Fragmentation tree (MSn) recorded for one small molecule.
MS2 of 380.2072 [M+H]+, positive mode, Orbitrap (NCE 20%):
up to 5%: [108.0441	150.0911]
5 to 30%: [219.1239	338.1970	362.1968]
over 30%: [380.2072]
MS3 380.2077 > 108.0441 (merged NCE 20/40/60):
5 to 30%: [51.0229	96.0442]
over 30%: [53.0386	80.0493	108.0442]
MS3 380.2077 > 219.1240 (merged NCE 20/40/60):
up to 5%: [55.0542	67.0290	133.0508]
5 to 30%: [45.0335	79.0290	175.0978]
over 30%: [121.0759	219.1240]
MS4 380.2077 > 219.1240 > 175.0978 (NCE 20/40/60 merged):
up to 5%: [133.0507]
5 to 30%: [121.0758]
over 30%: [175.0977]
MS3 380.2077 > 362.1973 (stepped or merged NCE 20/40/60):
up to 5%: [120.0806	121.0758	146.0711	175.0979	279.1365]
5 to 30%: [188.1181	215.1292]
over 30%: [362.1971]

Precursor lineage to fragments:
C21H26N5O2+ -(C10H11NO)-> C11H15N4O+ -(C2H4O)-> C9H11N4+
C21H26N5O2+ -(H2O)-> C21H24N5O+
What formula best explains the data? C21H25N5O2. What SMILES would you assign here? n1cnc(C(=O)N2CCN(c3ccc(C(C)=O)cc3)CC2)cc1N1CCCC1.
